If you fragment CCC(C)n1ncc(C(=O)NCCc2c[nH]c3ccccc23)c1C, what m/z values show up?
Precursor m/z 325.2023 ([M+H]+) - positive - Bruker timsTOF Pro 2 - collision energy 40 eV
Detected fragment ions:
109.0399 100 = C5H5N2O+
144.0813 30 = C10H10N+
165.1030 10 = C9H13N2O+
CCS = 179.0
